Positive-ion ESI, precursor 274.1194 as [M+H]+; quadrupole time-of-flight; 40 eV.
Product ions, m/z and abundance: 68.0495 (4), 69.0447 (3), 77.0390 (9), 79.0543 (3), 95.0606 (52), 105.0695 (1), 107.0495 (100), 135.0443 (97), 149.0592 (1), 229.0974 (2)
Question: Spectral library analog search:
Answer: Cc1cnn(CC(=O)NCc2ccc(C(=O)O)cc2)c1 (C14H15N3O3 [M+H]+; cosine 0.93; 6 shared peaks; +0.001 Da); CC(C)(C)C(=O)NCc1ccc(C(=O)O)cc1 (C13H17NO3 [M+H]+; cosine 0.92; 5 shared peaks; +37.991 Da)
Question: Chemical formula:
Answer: C14H15N3O3
Question: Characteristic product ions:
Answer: 77.0390 = phenyl
Question: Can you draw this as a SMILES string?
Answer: CC(C(=O)NCc1ccc(C(=O)O)cc1)n1cccn1
